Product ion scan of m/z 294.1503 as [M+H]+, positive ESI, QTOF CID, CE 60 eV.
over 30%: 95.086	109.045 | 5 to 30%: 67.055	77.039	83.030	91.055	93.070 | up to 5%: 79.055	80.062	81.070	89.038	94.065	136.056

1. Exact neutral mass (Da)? 293.1427
2. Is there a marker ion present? 109.045 = fluorobenzyl; 91.055 = benzyl/tropylium
3. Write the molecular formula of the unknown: C16H20FNO3
4. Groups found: carboxylic acid; amide; benzene ring; aryl fluoride
5. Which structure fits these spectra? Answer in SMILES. O=C(Cc1ccc(F)cc1)NC1CCCCCC1C(=O)O
